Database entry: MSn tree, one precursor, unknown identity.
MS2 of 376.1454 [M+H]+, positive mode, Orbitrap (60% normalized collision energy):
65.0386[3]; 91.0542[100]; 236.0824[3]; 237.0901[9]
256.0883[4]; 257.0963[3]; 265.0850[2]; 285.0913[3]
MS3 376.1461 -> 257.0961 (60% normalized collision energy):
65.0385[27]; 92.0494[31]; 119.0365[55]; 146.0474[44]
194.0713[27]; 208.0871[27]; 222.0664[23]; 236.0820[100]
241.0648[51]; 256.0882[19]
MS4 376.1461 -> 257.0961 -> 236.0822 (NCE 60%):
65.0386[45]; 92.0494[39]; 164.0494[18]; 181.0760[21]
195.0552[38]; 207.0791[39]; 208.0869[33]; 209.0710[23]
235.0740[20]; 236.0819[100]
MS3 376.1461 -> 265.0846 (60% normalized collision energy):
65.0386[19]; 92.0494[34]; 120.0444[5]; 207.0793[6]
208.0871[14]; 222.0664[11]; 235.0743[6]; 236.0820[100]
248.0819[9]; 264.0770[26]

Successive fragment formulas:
C22H19FN3O2+ -(C7H8F)-> C15H11N3O2+
FORMULA	C22H18FN3O2
CLASS	Benzodiazines
SMILES	Cc1cc(F)c(Nc2ncnc3cc(OCc4ccccc4)ccc23)cc1O
